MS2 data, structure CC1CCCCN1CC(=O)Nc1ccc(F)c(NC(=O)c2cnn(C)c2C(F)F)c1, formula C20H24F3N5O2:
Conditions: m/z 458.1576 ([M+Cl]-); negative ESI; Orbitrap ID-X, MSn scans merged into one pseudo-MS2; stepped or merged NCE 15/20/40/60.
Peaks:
above 30% of base peak at m/z 422.180.
5-30% at m/z 249.041; 263.074; 269.047; 274.135; 290.130; 382.167; 402.174.
